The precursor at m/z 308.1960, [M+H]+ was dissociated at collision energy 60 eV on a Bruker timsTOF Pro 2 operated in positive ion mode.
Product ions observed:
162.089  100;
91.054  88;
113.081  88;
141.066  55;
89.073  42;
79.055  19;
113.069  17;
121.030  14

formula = C16H25N3O3
smiles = CN(CC(N)=O)C(=O)NCCOc1ccccc1C(C)(C)C
